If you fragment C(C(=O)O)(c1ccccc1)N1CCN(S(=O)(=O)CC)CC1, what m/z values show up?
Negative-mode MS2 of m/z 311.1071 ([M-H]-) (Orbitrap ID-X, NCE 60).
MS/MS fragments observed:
63.962/1.00 118.066/0.78 93.001/0.40 116.050/0.15 183.011/0.08 64.970/0.07
